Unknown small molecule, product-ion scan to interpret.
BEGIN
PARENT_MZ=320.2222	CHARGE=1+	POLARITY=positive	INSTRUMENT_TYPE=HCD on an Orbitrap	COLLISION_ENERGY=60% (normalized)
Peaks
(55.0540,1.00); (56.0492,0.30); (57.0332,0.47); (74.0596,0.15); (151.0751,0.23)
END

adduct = [M+H]+
formula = C19H29NO3
smiles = CCC(=O)c1ccc(OCC(O)CNC2CCCCCC2)cc1
